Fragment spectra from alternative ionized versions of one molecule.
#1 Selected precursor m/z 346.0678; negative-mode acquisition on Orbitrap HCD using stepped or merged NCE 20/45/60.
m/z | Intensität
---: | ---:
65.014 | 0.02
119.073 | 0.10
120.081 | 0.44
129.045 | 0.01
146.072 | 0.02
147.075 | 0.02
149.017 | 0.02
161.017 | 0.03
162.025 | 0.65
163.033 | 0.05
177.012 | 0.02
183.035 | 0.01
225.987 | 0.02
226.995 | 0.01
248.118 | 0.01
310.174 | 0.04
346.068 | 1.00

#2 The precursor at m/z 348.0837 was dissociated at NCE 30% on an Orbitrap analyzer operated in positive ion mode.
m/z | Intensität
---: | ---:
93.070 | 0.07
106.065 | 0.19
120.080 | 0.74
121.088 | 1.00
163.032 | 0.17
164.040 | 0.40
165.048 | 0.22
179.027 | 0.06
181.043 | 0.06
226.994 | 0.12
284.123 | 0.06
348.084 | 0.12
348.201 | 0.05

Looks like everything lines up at 347.0751 from 346.0678 as [M-H]-; 347.0764 from 348.0837 as [M+H]+ neutral.
Question: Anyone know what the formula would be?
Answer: C16H17N3O2S2
Question: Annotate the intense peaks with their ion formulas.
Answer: from the [M+H]+ precursor, 165.048 C8H9N2S+; 164.040 C8H8N2S+; 121.088 C8H11N+; 120.080 C8H10N+; 106.065 C7H8N+
Question: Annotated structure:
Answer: CCc1ccc(NS(=O)(=O)c2cc(-c3ccn[nH]3)sc2C)cc1
Question: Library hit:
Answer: N-(4-ethylphenyl)-2-methyl-5-(1H-pyrazol-5-yl)thiophene-3-sulfonamide
